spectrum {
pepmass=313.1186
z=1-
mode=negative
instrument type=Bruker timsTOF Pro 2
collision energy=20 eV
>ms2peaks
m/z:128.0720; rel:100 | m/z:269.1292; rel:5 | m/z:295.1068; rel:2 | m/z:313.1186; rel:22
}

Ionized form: [M-H]-
Candidate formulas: C17H18N2O4 (-2.5 ppm), C8H20FN6O4P (-2.8 ppm), C10H15F5N6 (-6.2 ppm); 48 CHNOPSFCl formulas within 10 ppm
Q: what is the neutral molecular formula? C17H18N2O4
Compound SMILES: O=C(O)C1CCCCN1C(=O)Cc1coc(-c2ccccc2)n1
Name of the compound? (2R)-1-[2-(2-phenyl-1,3-oxazol-4-yl)acetyl]piperidine-2-carboxylic acid
